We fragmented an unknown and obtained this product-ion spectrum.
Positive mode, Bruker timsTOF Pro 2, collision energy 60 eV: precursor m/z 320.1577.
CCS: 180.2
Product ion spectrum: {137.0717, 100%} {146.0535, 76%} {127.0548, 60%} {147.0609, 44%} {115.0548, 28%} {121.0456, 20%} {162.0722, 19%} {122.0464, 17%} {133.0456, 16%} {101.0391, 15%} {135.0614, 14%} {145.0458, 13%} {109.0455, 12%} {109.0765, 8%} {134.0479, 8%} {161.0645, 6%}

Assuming [M+H]+, subtracting the adduct gives 320.1577 - 1.0073 = 319.1504 Da for the neutral.
30 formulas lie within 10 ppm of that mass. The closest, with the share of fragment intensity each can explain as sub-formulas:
C12H17N9O2 -0.3 ppm, 82%
C17H19F2N3O +2.5 ppm, 96%
C9H18FN9O3 -3.9 ppm, 83%
Going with C17H19F2N3O here - most fragments fit it, +2.5 ppm off, RDBE 9.
Explained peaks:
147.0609 C10H8F+, loss of C7H12FN3O
137.0717 C7H9N2O+, loss of C10H11F2N
122.0464 C6H6N2O+, loss of C11H14F2N
109.0765 C6H9N2+, loss of C11H11F2NO
101.0391 C8H5+, loss of C9H15F2N3O
Fragment-to-structure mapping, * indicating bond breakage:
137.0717 *C(=O)c1c(C)nn(C)c1C
109.0765 *c1c(C)nn(C)c1C
Output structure Cc1nn(C)c(C)c1C(=O)N1CCC(F)(c2ccc(F)cc2)C1, formula C17H19F2N3O.
